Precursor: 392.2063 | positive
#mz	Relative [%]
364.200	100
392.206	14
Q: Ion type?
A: [M+Na]+
Q: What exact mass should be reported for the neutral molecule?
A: 369.2165
Q: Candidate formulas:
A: C20H27N5O2 (+1.6 ppm), C14H32ClN5O4 (+7.6 ppm), C18H26F3N5 (+8.3 ppm), C18H37Cl2NO2 (-8.3 ppm), C12H28FN7O5 (+9.4 ppm); 34 CHNOPSFCl formulas within 10 ppm
Q: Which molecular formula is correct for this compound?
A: C20H27N5O2
Q: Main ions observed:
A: 364.200 C20H27N3NaO2+
Q: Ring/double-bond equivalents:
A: 10
Q: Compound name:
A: 5-(1-acetylpiperidin-2-yl)-N-{2-[3-(but-3-yn-1-yl)-3H-diazirin-3-yl]ethyl}-1-methyl-1H-pyrrole-2-carboxamide
Q: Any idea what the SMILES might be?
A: C#CCCC1(CCNC(=O)c2ccc(C3CCCCN3C(C)=O)n2C)N=N1
Q: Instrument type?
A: Bruker timsTOF Pro 2
Q: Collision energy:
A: stepped 20/40/60 eV
Q: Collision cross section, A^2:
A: 186.6
